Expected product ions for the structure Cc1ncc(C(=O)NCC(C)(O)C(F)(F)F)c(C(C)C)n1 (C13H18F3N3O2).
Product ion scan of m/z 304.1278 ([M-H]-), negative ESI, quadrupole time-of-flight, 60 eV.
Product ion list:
m=68.9956;h=100
m=70.0311;h=8
m=98.0245;h=36
m=107.0627;h=87
m=119.0621;h=2
m=190.0967;h=3
CCS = 166.9
